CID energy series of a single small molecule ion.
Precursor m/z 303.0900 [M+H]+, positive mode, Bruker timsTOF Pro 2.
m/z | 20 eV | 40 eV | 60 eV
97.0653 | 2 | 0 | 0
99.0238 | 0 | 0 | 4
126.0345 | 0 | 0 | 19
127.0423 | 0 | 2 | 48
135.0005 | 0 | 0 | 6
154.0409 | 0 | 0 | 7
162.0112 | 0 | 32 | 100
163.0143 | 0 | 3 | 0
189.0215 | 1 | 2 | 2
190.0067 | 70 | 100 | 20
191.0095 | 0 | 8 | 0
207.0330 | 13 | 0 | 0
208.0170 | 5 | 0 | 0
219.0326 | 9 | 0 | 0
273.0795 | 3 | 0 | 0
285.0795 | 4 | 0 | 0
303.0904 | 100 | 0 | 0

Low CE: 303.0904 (C16H16ClN2O2+) most intense. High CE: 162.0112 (C9H5ClN+) most intense.
FRAGMENTS: 207.0330 C10H8ClN2O+; 190.0067 C10H5ClNO+; 162.0112 C9H5ClN+; 127.0423 C9H5N+; 126.0345 C9H4N+
FORMULA: C16H15ClN2O2
SMILES: O=C(c1cc(Cl)cc2cccnc12)N1CC2C(CO)C2C1
